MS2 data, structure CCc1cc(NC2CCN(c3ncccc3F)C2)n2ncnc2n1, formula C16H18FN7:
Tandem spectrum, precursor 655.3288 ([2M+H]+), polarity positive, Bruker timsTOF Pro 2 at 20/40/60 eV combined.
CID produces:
{"mass_to_charge": [328.1653,165.0807,164.0903,165.0896],
 "h": [100.0,9.2,3.2,3.0],
 "ion": ["C16H19FN7+","C9H10FN2+","",""]}
